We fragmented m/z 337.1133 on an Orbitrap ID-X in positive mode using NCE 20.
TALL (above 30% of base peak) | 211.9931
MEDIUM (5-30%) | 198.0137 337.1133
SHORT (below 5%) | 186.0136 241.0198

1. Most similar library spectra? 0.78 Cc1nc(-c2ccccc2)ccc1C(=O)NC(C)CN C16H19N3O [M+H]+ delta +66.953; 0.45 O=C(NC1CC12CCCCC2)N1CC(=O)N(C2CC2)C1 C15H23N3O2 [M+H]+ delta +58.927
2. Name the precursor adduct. [M+H]+
3. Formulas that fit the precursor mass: C7H19ClF2N8OS (+0.3 ppm), C17H21ClN2OS (-0.9 ppm), C9H23Cl2FN6S (-1.7 ppm), C19H22Cl2O (+3.7 ppm), C18H16N4OS (+4.6 ppm); 36 CHNOPSFCl formulas within 5 ppm
4. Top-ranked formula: C17H21ClN2OS
5. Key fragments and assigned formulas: 241.0198 C10H10ClN2OS+; 211.9931 C9H7ClNOS+
6. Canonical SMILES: CCn1c(C(=O)NCCC2=CCCCC2)cc2sc(Cl)cc21
7. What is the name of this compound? 2-CHLORO-N-[2-(CYCLOHEX-1-EN-1-YL)ETHYL]-4-ETHYL-4H-THIENO[3,2-B]PYRROLE-5-CARBOXAMIDE
